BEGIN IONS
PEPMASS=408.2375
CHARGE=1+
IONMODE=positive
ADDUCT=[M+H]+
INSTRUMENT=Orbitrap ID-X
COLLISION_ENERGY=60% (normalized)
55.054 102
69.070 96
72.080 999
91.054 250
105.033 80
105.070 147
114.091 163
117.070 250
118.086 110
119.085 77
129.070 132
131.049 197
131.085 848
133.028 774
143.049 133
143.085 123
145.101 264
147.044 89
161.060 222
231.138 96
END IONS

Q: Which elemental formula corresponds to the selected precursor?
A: C22H34NO6+
Q: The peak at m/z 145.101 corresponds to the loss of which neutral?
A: C11H21NO6
Q: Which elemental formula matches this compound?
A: C22H33NO6
Q: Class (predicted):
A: Organoheterocyclic compounds / Naphthofurans
Q: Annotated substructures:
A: ester; lactone; amide; alcohol
Q: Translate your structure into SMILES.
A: CC(=O)NC(C(=O)OC1CCC(C)(C)C2CC=C3C(=O)OCC3(O)C12C)C(C)C
Q: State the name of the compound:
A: Berkedrimane B
Q: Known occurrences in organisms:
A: Penicillium solitum
